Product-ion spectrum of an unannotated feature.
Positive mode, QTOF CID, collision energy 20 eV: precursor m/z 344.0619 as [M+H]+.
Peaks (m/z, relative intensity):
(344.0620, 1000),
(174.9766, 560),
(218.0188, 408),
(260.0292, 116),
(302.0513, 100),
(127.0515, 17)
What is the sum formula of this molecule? C14H12ClF2N3O3
What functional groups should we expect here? amide; benzene ring; morpholine; aryl fluoride; aryl chloride
Inferred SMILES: O1CCN(C(=O)c2ccc(F)c(Cl)c2F)CC1c1nnc(C)o1
